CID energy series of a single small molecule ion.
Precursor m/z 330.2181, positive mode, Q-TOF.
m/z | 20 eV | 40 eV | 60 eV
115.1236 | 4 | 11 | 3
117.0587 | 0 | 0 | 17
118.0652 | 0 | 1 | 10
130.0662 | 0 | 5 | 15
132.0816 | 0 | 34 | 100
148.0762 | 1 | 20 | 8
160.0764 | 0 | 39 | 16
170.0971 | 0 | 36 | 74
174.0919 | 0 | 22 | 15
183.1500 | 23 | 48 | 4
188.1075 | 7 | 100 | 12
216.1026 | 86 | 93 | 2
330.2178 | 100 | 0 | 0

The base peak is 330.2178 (C19H28N3O2+) when the collision energy is low and 132.0816 (C9H10N+) when it is high.
{"adduct": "[M+H]+", "fragments": "216.1026 C13H14NO2+, 188.1075 C12H14NO+, 183.1500 C10H19N2O+, 174.0919 C11H12NO+, 170.0971 C12H12N+, 160.0764 C10H10NO+, 148.0762 C9H10NO+, 132.0816 C9H10N+", "formula": "C19H27N3O2", "smiles": "C1(C)CN(C(=O)CCCN2C(=O)CCc3ccccc32)CC(C)N1"}
